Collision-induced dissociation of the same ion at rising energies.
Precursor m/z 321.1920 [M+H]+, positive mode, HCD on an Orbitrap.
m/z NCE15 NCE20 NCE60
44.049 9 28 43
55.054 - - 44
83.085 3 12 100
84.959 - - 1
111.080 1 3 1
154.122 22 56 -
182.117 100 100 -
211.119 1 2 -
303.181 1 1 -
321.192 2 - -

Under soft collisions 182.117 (C10H16NO2+) leads; under hard collisions 83.085 (C6H11+) leads.
- Deduce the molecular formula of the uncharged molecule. C16H24N4O3
- Inferred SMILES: CC(NC(=O)C1CCCCC1)C(=O)NCc1nc(C2CC2)no1
